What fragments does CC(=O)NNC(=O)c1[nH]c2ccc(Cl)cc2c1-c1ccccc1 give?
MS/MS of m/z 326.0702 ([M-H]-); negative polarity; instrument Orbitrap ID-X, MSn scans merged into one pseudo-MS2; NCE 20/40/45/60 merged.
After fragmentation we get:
41.9984 <0.08>;
99.0199 <0.05>;
190.0661 <0.20>;
215.0614 <0.02>;
226.0428 <1.00>;
231.0563 <0.08>;
251.0380 <0.04>;
267.0330 <0.29>;
284.0593 <0.33>;
326.0692 <0.31>
